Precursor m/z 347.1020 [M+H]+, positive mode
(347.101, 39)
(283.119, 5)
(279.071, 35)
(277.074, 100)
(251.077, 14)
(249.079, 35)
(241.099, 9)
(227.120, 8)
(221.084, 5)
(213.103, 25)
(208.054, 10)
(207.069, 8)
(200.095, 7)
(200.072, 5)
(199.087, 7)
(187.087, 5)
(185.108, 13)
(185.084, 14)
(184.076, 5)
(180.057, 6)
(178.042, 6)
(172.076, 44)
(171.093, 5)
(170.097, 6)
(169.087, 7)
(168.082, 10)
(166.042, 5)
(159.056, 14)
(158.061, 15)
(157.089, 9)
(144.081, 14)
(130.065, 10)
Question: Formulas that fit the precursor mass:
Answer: C15H15ClN6O2 (+0.6 ppm), C9H16F6N2O5 (-4.7 ppm), C21H10N6 (-5.7 ppm), C8H17F3N8S2 (-6.5 ppm), C12H19ClN6O2S (-9.1 ppm); 102 CHNOPSFCl formulas within 10 ppm
Question: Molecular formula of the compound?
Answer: C15H15ClN6O2
Question: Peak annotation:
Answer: 277.074 C14H14ClN2O2+; 249.079 C13H14ClN2O+; 213.103 C13H13N2O+
Question: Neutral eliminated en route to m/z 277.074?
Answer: CH2N4
Question: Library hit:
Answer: 3-(5-chloro-3-methyl-1,2-oxazol-4-yl)-N-{3-[(2H-1,2,3,4-tetrazol-5-yl)methyl]phenyl}propanamide
Question: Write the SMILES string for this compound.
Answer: Cc1noc(Cl)c1CCC(=O)Nc1cccc(Cc2nn[nH]n2)c1
Question: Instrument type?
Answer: Bruker timsTOF Pro 2
Question: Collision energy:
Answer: 20 eV
Question: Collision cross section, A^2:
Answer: 170.8
